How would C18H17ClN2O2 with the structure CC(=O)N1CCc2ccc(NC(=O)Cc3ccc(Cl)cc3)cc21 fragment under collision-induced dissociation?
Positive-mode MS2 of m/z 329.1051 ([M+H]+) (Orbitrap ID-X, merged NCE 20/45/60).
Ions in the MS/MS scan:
peaks = {81.033: 0.05, 118.065: (0.05, "C8H8N+"), 125.015: (0.26, "C7H6Cl+"), 133.076: (0.05, "C8H9N2+"), 134.084: (0.02, "C8H10N2+"), 135.091: (0.93, "C8H11N2+"), 136.076: (0.17, "C8H10NO+"), 177.102: (0.17, "C10H13N2O+"), 287.095: (0.21, "C16H16ClN2O+"), 311.095: (0.04, "C18H16ClN2O+"), 329.105: (1.00, "C18H18ClN2O2+")}
